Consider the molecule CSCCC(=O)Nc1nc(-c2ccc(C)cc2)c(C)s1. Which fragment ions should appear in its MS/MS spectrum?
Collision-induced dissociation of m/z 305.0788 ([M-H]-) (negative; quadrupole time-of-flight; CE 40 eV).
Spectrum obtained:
FAINT (up to 5%) | 168.0679	188.0406
MODERATE (5 to 30%) | 202.0577	257.0741
INTENSE (over 30%) | 143.0292	95.0255
Collision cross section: 181.3
